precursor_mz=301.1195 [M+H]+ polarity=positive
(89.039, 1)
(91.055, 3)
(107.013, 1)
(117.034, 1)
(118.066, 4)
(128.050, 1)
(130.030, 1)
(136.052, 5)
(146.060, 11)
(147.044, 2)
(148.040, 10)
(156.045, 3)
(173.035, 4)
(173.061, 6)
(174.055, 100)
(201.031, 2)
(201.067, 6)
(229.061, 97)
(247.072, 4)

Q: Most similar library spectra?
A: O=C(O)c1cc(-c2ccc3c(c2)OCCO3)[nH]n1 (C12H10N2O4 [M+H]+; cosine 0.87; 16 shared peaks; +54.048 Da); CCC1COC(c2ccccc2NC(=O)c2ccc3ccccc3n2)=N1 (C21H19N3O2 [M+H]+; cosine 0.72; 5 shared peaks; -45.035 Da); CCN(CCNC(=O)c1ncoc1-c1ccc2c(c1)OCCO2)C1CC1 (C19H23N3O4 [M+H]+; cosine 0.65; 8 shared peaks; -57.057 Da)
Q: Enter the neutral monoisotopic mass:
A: 300.1110
Q: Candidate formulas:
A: C16H16N2O4 (+4.1 ppm), C13H20N2O4S (-7.2 ppm), C13H17F5O2 (-8.8 ppm); 43 CHNOPSFCl formulas within 10 ppm
Q: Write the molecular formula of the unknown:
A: C16H16N2O4
Q: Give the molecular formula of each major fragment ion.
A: 229.061 C12H9N2O3+; 201.067 C11H9N2O2+; 173.035 C9H5N2O2+; 148.040 C8H6NO2+; 136.052 C8H8O2+
Q: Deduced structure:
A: c1c(-c2cc(C(=O)OCC3CC3)[nH]n2)ccc2c1OCCO2
Q: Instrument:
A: Bruker timsTOF Pro 2
Q: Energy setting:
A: 40 eV
Q: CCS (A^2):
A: 177.8
